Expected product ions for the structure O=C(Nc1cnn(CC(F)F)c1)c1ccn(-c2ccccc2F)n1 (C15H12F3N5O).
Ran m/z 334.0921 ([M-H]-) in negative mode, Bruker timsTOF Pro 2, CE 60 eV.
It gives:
90.034	7
108.020	3	C4H2N3O-
110.041	49
141.046	100	C9H5N2-
Collision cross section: 182.1
